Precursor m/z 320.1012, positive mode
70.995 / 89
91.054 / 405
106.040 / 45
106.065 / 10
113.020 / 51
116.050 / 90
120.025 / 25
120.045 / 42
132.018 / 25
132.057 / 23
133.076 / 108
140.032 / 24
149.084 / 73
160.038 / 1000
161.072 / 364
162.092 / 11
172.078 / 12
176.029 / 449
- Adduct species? [M+H]+
- Formula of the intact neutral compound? C16H12F3N3O
- Functional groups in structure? aniline nitrogen, benzene ring, aryl fluoride
- SMILES: Fc1cc(F)c(NCc2nnc(Cc3ccccc3)o2)cc1F
- MS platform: Bruker timsTOF Pro 2
- Which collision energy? 40 eV
- CCS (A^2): 172.3
